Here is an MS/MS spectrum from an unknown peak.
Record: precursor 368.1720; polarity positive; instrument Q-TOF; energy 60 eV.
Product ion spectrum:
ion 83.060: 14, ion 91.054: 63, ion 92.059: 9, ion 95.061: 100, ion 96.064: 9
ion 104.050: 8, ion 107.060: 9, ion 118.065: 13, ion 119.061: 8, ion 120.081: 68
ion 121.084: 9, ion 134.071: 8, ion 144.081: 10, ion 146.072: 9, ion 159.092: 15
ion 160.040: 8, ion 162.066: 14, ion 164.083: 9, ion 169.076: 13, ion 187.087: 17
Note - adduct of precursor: [M+H]+. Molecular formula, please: C19H21N5O3. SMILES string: Cc1cccc(N(CCC(N)=O)C(=O)c2cc(Cn3cc(C)cn3)on2)c1.
